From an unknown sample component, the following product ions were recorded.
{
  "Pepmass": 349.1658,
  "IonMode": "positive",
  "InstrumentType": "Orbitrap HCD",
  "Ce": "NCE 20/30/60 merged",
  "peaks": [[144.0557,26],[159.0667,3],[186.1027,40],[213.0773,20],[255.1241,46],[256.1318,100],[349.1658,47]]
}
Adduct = [M+H]+
Formula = C20H20N4O2
Smiles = CCCn1cnc2ccc(-c3noc(C(C)Oc4ccccc4)n3)cc21
Name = 6-[5-(1-PHENOXYETHYL)-1,2,4-OXADIAZOL-3-YL]-1-PROPYL-1H-1,3-BENZODIAZOLE
